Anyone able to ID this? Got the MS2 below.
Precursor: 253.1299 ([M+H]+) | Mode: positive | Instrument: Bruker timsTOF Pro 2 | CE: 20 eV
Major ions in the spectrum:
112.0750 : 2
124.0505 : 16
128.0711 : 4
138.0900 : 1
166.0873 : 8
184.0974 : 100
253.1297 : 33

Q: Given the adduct [M+H]+, what is the neutral mass? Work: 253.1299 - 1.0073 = 252.1226 Da.
Entry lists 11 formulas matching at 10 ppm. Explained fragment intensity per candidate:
C11H16N4O3 +1.5 ppm, 100%
C9H18F2N4S +2.4 ppm, 79%
C8H17FN4O4 -3.0 ppm, 87%
C6H17ClN8O +4.9 ppm, 87%
C9H13FN8 -8.3 ppm, 91%
m/z 166.0873 fits C9H12NO2+ from C11H16N4O3 but has no sub-formula in C9H13FN8.
C11H16N4O3 explains the most fragment signal, so it is taken as the formula (+1.5 ppm, 6 rings plus double bonds).
Interpretation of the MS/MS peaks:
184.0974 C9H14NO3+, loss of C2H3N3
166.0873 C9H12NO2+, loss of C2H5N3O
128.0711 C6H10NO2+, loss of C5H7N3O
124.0505 C5H6N3O+, loss of C6H11NO2
Parts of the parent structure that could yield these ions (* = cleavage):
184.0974 *CCC(=O)N1CCCC(C(=O)O)C1
166.0873 *CCC(=O)N1CCCC(C(*)=O)C1
128.0711 *N1CCCC(C(=O)O)C1
124.0505 *C(=O)CCn1cncn1
The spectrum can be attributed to 1-[3-(1H-1,2,4-triazol-1-yl)propanoyl]piperidine-3-carboxylic acid, C11H16N4O3, C1CCC(C(=O)O)CN1C(=O)CCn1cncn1.
